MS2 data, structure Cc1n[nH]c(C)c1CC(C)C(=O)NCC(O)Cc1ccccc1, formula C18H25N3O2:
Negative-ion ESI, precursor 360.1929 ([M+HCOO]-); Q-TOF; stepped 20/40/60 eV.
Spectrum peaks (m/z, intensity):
{114.0552   10 C5H8NO2-, 163.0859   3 C9H11N2O-, 188.1087   5 C12H14NO-, 222.1252   100 C11H16N3O2-, 296.1767   32 C18H22N3O-, 314.1878   57 C18H24N3O2-}
Ion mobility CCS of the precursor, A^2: 186.7
